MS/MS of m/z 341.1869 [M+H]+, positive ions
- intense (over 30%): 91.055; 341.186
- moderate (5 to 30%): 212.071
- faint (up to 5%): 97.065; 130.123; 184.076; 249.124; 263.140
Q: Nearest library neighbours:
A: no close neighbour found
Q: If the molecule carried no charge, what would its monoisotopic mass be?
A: 340.1787
Q: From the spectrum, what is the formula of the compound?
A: C20H24N2O3
Q: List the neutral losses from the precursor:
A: C6H6 (benzene) to 263.140
Q: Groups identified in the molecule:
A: amide, benzene ring, pyridine
Q: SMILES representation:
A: CN(CC1CCCOC1)C(=O)c1ccnc(OCc2ccccc2)c1
Q: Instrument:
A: Bruker timsTOF Pro 2
Q: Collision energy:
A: 20 eV
Q: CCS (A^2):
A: 181.8
